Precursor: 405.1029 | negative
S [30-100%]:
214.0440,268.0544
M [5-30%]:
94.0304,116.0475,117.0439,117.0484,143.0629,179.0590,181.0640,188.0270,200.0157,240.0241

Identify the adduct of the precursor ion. [M-H]-. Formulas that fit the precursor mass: C21H18N4O3S (+0.5 ppm), C13H17ClF6N6 (-1.4 ppm), C14H24F2O9S (-1.8 ppm), C13H17ClF2N8O3 (+5.3 ppm), C19H28Cl2O3S (-8.5 ppm); 205 CHNOPSFCl formulas within 10 ppm. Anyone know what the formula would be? C21H18N4O3S. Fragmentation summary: 268.0544 C14H10N3OS-; 240.0241 C12H6N3OS-; 214.0440 C11H8N3S-; 117.0439 C7H5N2-; 94.0304 C5H4NO-. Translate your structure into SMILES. O=C(Nc1ccc(-c2cn3ccsc3n2)cc1)C1CC(=O)N(Cc2ccco2)C1. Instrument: Bruker timsTOF Pro 2. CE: 60 eV. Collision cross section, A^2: 210.9.
